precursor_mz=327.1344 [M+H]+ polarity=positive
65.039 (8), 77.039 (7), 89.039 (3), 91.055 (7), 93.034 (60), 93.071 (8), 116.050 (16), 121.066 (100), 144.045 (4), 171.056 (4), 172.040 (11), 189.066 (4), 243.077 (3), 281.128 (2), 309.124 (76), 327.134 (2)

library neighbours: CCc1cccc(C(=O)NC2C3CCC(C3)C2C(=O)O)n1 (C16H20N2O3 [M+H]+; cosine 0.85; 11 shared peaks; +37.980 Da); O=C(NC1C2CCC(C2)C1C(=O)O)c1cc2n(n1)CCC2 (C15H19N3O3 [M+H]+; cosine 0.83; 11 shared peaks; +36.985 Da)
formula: C18H18N2O4
groups: carboxylic acid, amide, benzene ring
smiles: C1CC2CC1C(NC(=O)c1coc(-c3ccccc3)n1)C2C(=O)O
instrument: Bruker timsTOF Pro 2
collision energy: 20/40/60 eV combined
ccs: 178.2
